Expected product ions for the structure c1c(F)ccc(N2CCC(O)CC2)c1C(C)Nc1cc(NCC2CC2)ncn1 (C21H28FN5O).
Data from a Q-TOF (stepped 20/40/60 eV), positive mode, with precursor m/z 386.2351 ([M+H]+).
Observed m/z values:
intense, >30% | 178.103, 204.119, 222.130, 386.235
moderate, 5-30% | 136.057, 148.057, 149.065, 150.072, 162.072, 163.080, 165.114, 191.130
Ion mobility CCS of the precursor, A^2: 198.4
